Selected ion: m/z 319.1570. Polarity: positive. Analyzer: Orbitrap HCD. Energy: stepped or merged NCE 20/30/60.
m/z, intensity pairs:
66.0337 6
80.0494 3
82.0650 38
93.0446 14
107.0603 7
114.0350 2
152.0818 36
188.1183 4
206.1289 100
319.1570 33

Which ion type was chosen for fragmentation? [M+H]+. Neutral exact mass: 318.1492. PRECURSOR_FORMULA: C16H20FN4O2+. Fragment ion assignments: 206.1289 C11H16N3O+; 152.0818 C7H10N3O+; 107.0603 C6H7N2+; 93.0446 C5H5N2+; 82.0650 C5H8N+. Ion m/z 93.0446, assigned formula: C5H5N2+. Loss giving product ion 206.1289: C5H4FNO. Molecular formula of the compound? C16H19FN4O2. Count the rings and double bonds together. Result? 9. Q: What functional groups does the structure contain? alcohol, pyridine, piperidine, pyrimidine, aryl fluoride. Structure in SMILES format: Cc1cc(N2CCC(Oc3ncccc3F)CC2)nc(CO)n1.
